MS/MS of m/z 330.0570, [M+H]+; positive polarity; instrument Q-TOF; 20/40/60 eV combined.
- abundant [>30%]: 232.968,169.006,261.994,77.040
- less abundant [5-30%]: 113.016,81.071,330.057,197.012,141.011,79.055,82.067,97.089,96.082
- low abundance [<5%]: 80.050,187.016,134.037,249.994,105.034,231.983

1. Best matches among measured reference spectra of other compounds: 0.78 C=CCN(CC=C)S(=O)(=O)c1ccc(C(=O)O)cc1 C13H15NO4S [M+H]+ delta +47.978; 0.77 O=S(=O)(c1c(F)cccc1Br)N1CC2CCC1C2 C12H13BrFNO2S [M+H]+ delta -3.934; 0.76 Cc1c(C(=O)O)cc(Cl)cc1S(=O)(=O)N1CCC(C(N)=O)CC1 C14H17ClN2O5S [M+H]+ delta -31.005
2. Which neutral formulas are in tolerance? C14H16ClNO4S (+2.6 ppm), C7H15F3NO8P (+3.0 ppm), C18H8ClN5 (+8.8 ppm); 85 CHNOPSFCl formulas within 10 ppm
3. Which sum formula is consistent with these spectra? C14H16ClNO4S
4. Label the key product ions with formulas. 261.994 C9H9ClNO4S+; 232.968 C8H6ClO4S+; 169.006 C8H6ClO2+; 141.011 C7H6ClO+; 113.016 C6H6Cl+; 81.071 C6H9+; 79.055 C6H7+; 77.040 C6H5+
5. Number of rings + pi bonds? 7
6. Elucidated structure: Cc1c(Cl)cc(S(=O)(=O)N2CC3CC2(C)C3)cc1C(=O)O
